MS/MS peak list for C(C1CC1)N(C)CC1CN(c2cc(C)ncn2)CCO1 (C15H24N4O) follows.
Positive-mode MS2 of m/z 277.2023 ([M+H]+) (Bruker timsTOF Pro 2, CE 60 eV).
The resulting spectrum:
• 66.034 — 52 = C4H4N+
• 93.045 — 57 = C5H5N2+
• 95.060 — 82 = C5H7N2+
• 109.076 — 56 = C6H9N2+
• 122.071 — 100 = C6H8N3+
• 134.070 — 32 = C7H8N3+
• 136.086 — 81 = C7H10N3+
• 148.085 — 47
CCS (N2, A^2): 161.4
